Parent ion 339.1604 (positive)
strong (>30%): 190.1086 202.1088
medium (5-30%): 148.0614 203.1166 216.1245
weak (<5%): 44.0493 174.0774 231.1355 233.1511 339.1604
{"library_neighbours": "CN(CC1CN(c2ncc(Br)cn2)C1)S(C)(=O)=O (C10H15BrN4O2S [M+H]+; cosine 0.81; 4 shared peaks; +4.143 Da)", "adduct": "[M+H]+", "neutral_mass": "338.1525", "formula": "C14H22N6O2S", "fragments": "216.1245 C11H14N5+, 202.1088 C10H12N5+, 190.1086 C9H12N5+", "rdbe": "7", "smiles": "c12ncnc(N3CCCC3)c1cnn2CCNS(=O)(=O)CCC", "instrument": "Orbitrap ID-X", "collision_energy": "60% (normalized)"}
